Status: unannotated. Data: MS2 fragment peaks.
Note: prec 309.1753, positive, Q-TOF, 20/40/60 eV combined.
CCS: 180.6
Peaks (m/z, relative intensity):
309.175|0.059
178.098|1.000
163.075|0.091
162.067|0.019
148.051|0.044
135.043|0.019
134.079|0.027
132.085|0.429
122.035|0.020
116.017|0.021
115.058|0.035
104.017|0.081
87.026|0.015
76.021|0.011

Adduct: [M+H]+
Formula: C15H24N4OS
Smiles: CC1CCSCCN1C(=O)Nc1ccc(C(C)(C)C)nn1
Name: N-(6-tert-butylpyridazin-3-yl)-5-methyl-1,4-thiazepane-4-carboxamide
